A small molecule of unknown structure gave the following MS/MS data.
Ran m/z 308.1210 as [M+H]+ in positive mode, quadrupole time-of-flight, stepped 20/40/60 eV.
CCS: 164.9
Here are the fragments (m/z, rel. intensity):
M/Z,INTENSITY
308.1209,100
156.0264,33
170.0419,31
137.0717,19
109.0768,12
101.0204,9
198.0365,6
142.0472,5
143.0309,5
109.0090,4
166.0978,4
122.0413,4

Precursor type [M+H]+; M(neutral) = 308.1210 - 1.0073 = 307.1137 Da.
Even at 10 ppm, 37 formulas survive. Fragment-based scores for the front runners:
C8H15F2N9S -0.6 ppm, 100%
C15H15F2N3O2 +1.6 ppm, 100%
C10H16ClF2N7 +4.4 ppm, 100%
C8H12F3N9O +6.6 ppm, 100%
Both C15H15F2N3O2 and C8H15F2N9S account for the product ions equally. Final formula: C15H15F2N3O2 (+1.6 ppm, RDBE 9).
The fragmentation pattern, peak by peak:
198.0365 C9H6F2NO2+, loss of C6H10N2
170.0419 C8H6F2NO+, loss of C7H10N2O
166.0978 C8H12N3O+, loss of C7H4F2O
156.0264 C7H4F2NO+, loss of C8H12N2O
143.0309 C7H5F2O+, loss of C8H11N3O
142.0472 C7H6F2N+, loss of C8H10N2O2
101.0204 C5H3F2+, loss of C10H13N3O2
It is 4-(3-ethyl-1-methyl-1H-pyrazole-5-carbonyl)-5,8-difluoro-3,4-dihydro-2H-1,4-benzoxazine, C15H15F2N3O2; SMILES string CCc1cc(C(=O)N2CCOc3c(F)ccc(F)c32)n(C)n1.
